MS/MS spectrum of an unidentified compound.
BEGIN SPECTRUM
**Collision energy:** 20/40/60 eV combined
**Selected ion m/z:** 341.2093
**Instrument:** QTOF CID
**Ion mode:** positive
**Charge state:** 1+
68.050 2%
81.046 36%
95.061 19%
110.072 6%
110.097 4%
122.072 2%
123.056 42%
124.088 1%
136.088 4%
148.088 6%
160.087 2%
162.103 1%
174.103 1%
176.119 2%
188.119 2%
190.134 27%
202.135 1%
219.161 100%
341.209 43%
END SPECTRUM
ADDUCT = [M+H]+
FORMULA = C18H24N6O
GROUPS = amide; pyrrolidine; imidazole
SMILES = C1(C2CN(C(=O)CCc3c[nH]cn3)CC2c2nc(C3CC3)n[nH]2)CC1
